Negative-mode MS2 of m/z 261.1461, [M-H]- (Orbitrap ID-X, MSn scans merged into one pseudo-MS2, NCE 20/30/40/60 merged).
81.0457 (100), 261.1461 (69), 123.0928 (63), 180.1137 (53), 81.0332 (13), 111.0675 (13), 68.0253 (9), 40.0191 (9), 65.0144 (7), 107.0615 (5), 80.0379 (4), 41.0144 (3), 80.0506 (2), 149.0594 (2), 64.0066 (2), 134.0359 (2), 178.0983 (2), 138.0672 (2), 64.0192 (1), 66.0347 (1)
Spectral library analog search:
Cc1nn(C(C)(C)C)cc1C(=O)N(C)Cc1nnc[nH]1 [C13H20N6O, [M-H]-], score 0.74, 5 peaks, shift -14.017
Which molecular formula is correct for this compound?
C12H18N6O
What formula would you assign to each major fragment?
180.1137 C9H14N3O-; 123.0928 C7H11N2-; 81.0457 C4H5N2-
Best-matching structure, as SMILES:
Cc1c(C(=O)N(C)Cc2ncn[nH]2)cnn1C(C)C
